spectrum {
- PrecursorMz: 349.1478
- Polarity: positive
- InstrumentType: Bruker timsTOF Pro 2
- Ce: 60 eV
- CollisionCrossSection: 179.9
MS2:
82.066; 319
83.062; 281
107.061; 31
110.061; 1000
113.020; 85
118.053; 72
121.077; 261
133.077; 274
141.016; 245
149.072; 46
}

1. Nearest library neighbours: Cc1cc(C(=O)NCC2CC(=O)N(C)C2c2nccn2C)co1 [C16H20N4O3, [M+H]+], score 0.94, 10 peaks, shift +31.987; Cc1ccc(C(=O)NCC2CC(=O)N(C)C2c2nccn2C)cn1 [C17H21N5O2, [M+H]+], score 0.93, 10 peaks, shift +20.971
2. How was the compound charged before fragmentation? [M+H]+
3. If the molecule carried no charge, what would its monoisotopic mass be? 348.1398
4. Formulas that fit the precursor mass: C10H25ClN4O7 (-1.9 ppm), C17H18F2N4O2 (+2.1 ppm), C15H24O9 (-4.3 ppm), C14H28ClF2O3P (-7.9 ppm), C13H14F2N10 (+9.8 ppm); 73 CHNOPSFCl formulas within 10 ppm
5. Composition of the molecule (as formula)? C17H18F2N4O2
6. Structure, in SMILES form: CN1C(=O)CC(CNC(=O)c2cccc(F)c2F)C1c1nccn1C
